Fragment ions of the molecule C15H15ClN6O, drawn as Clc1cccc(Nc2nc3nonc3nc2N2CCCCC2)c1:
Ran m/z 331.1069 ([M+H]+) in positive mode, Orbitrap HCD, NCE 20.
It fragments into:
[331.1075, 100] C15H16ClN6O+
[167.0340, 10]
[84.0804, 9] C5H10N+
[125.0154, 4] C7H6Cl+
